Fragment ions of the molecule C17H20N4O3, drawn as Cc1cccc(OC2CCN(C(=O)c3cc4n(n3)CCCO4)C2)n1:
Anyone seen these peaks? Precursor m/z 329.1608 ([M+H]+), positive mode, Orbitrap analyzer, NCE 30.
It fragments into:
169.061 100
220.108 54
151.050 26
162.091 15
329.161 10
110.060 6
202.098 5
